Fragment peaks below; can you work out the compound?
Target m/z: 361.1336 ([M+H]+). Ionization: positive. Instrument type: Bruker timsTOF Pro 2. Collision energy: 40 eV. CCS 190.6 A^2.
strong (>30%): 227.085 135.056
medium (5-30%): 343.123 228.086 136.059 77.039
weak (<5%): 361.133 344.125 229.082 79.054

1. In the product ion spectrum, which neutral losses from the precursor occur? H2O (water) to 343.123
2. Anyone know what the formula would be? C17H20N4O3S
3. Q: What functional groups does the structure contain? ester; amide; methoxy; pyrazole; thiazole
4. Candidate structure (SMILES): COC(=O)c1sc(NC(=O)c2cc(C3CC3)[nH]n2)nc1C1CCCC1
